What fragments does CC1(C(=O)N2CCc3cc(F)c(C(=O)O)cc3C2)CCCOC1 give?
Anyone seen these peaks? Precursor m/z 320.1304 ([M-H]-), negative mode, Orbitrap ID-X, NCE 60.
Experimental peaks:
strong (>30%): 256.134 [C16H18NO2-] 101.039 [C8H5-]
medium (5-30%): 109.045 [C7H6F-] 121.065 [C8H9O-] 130.066 [C9H8N-] 121.045 [C8H6F-] 157.053 [C10H7NO-] 137.040 103.055 [C8H7-] 41.998 [CNO-] 129.058 [C9H7N-] 113.060 [C6H9O2-]
